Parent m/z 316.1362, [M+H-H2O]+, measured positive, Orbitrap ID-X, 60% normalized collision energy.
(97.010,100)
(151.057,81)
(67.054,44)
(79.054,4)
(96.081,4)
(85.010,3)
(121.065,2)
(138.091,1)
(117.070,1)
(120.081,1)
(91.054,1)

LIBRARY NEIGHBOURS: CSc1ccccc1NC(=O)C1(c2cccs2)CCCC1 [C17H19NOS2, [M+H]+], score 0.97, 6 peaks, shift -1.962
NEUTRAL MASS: 333.1399
FORMULA: C18H23NO3S
PRECURSOR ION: C18H22NO2S+
GROUPS: amide, alcohol, furan, thiophene
SMILES: Cc1cc(C(O)CNC(=O)C2(c3cccs3)CCCC2)c(C)o1
